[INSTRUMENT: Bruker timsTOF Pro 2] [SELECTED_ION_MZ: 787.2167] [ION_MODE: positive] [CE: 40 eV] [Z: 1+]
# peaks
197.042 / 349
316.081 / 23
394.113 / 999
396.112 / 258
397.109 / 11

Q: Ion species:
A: [2M+H]+
Q: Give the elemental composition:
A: C19H18ClF2N3O2
Q: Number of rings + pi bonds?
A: 11
